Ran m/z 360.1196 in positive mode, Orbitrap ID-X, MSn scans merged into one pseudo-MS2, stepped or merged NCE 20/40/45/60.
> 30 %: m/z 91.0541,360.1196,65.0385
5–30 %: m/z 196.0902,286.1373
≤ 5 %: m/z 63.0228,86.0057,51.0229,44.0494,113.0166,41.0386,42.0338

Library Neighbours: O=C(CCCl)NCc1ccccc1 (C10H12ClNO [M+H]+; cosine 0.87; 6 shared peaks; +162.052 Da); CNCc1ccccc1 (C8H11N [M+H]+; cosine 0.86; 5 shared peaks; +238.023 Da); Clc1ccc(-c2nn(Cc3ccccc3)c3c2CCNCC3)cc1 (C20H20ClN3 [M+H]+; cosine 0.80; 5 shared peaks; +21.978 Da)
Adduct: [M+H]+
Candidate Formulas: C18H21N3OS2 (-0.8 ppm), C11H18F4N5O2P (-3.1 ppm), C12H18ClF4N5O (-3.6 ppm); 42 CHNOPSFCl formulas within 5 ppm
Formula: C18H21N3OS2
Fragments: 196.0902 C9H14N3S+; 91.0541 C7H7+; 65.0385 C5H5+
Diagnostic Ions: 91.0541 = benzyl/tropylium
Groups: amide, thioether, benzene ring, pyrrolidine, thiazole
Smiles: O=C(CSCc1ccccc1)N1CC2CN(c3nccs3)CC2C1
